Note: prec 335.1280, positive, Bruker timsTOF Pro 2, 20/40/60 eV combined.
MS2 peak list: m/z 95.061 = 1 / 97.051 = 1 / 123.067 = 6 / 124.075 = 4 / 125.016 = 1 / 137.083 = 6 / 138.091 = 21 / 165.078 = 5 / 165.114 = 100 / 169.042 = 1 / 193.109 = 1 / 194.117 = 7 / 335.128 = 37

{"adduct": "[M+H]+", "formula": "C16H19ClN4O2", "smiles": "Cc1ccc(Cl)c(OC(C)C(=O)Nc2nnc3n2CCCC3)c1", "name": "2-(2-chloro-5-methylphenoxy)-N-{5H,6H,7H,8H-[1,2,4]triazolo[4,3-a]pyridin-3-yl}propanamide"}
